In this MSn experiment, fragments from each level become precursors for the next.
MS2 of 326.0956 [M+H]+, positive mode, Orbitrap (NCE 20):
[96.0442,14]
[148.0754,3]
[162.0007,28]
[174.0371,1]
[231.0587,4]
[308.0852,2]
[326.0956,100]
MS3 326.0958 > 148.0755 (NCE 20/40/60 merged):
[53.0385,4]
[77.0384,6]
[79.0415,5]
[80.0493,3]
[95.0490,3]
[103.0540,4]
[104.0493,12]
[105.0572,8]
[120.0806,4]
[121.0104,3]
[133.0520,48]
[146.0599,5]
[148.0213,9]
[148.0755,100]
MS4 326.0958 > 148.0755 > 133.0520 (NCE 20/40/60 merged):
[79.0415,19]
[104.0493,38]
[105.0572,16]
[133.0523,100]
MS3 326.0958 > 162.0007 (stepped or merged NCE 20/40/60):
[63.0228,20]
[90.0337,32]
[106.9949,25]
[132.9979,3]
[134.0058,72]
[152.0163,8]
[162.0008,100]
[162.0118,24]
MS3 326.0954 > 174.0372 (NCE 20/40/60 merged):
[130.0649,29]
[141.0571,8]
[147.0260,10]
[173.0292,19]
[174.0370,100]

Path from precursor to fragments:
C17H16N3O2S+ -(C8H6N2OS)-> C9H10NO+ -(CH3)-> C8H7NO+
C17H16N3O2S+ -(C9H12N2O)-> C8H4NOS+
Neutral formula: C17H15N3O2S. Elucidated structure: O=C(c1ccc2ncsc2c1)N1CC(COc2cccnc2)C1.
